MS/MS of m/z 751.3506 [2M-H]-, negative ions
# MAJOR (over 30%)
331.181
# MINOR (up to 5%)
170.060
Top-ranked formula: C23H24N2O3
MS2 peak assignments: 331.181 C22H23N2O-; 170.060 C11H8NO-
Detected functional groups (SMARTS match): carboxylic acid, amide, benzene ring, indole, piperidine
Please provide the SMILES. Cc1ccc2c(CC(=O)N3CCC(C(=O)O)(c4ccccc4)CC3)c[nH]c2c1
Which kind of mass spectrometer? Bruker timsTOF Pro 2
Which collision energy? 60 eV
CCS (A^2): 270.7
